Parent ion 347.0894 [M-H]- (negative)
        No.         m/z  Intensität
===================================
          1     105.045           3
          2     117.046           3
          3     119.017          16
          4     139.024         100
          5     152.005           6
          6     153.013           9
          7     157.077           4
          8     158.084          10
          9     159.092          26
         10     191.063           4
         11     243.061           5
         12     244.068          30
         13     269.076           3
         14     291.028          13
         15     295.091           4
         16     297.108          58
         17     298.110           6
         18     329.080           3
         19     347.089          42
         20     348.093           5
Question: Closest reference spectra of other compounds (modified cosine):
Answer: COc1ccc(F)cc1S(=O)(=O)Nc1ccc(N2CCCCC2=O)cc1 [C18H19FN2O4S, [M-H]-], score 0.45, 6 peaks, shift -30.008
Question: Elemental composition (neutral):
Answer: C14H21FN2O3S2
Question: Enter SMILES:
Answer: c1cc(N=S2(=O)CCCC2)ccc1NS(=O)(=O)CCCCF
Question: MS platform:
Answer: Bruker timsTOF Pro 2
Question: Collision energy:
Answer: 20/40/60 eV combined
Question: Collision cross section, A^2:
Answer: 196.6
